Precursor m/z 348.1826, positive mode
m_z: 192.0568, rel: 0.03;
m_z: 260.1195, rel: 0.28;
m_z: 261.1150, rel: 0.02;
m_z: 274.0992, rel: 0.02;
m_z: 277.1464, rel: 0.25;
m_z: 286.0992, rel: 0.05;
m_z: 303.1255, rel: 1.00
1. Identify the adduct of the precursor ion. [M+H]+
2. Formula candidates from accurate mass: C17H22FN5O2 (-1.2 ppm), C20H21N5O (+2.1 ppm), C16H26FNO6 (+2.6 ppm); 20 CHNOPSFCl formulas within 5 ppm
3. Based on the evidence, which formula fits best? C17H22FN5O2
4. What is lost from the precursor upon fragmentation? C2H7N (dimethylamine or ethylamine) to 303.1255
5. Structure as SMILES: n1(-c2ccccc2F)c(CC2CCN(C(=O)NCC)CC2)n[nH]c1=O
6. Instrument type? Orbitrap ID-X
7. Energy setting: 30% (normalized)
